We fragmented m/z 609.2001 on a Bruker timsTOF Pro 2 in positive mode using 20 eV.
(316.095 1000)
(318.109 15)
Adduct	[2M+Na]+
Formula	C18H15NO3
Precursor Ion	C36H30N2NaO6+
Fragments	316.095 C18H15NNaO3+
